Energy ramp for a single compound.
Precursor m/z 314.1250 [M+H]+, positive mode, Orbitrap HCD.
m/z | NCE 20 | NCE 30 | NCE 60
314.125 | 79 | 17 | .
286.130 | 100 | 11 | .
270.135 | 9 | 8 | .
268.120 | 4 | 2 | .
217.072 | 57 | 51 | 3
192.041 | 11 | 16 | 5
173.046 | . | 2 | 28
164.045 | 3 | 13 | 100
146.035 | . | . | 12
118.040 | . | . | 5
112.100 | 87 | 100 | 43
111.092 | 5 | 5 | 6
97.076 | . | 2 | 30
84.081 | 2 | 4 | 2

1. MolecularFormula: C15H15N5O3
2. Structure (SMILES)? C1(=O)CN(C(=O)c2cc3c(=O)nc[nH]c3cn2)CCN1C1CC1
